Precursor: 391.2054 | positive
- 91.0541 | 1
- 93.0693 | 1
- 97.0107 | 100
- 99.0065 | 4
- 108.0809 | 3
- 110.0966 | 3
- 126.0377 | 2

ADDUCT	[M+H]+
CANDIDATE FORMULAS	C21H30N2O3S (+1.1 ppm), C11H31FN8O2S2 (-3.6 ppm), C17H26N8OS (+7.9 ppm); 81 CHNOPSFCl formulas within 10 ppm
FORMULA	C21H30N2O3S
FRAGMENTS	110.0966 C7H12N+, 108.0809 C7H10N+, 97.0107 C5H5S+
SMILES	C12(CCN(C(=O)CCOCC3CC3)CC1)CC2N(Cc1ccsc1)C(C)=O
INSTRUMENT	Bruker timsTOF Pro 2
COLLISION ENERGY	60 eV
CCS	196.9
